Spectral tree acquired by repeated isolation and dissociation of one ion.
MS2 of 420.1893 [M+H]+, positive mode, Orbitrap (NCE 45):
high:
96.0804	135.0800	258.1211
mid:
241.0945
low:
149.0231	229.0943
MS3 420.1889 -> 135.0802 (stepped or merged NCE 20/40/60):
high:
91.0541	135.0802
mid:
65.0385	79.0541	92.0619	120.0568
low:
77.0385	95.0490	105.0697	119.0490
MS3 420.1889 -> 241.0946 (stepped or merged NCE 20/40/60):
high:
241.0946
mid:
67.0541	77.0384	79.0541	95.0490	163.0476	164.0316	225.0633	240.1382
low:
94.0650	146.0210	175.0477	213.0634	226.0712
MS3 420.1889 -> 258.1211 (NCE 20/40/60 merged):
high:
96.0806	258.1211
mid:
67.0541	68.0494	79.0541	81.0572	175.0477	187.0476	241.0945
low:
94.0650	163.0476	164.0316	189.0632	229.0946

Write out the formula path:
C22H25F3N3O2+ -(C13H14F3N3O)-> C9H11O+
C22H25F3N3O2+ -(C10H13NO2)-> C12H12F3N2+
C22H25F3N3O2+ -(C10H10O2)-> C12H15F3N3+
{"formula": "C22H24F3N3O2", "smiles": "COc1ccc(CC(=O)N2CCC3CN(c4ccc(C(F)(F)F)cn4)CC32)cc1C"}
